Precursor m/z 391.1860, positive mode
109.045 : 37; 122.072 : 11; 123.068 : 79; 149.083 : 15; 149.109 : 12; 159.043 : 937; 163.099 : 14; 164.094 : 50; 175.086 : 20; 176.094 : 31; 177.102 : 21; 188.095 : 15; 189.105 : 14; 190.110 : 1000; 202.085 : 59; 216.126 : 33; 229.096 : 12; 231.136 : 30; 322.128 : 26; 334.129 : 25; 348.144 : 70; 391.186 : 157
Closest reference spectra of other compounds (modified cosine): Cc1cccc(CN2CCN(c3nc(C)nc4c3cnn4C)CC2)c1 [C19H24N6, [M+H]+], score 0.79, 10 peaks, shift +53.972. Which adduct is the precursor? [M+H]+. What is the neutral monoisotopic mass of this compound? 390.1780. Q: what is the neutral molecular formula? C19H21F3N6. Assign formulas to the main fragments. 348.144 C17H17F3N5+, 190.110 C9H12N5+, 159.043 C8H6F3+. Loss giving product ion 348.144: C2H5N. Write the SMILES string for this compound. CCc1cc(N2CCN(Cc3cccc(C(F)(F)F)c3)CC2)n2ncnc2n1. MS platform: Bruker timsTOF Pro 2. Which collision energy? 40 eV. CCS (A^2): 190.5.
